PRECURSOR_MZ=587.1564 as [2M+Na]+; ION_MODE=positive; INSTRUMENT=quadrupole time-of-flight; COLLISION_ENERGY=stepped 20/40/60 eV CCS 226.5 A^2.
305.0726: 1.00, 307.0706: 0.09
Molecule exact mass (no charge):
282.0827
State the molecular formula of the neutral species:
C16H14N2OS
Q: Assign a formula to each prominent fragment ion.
305.0726 C16H14N2NaOS+
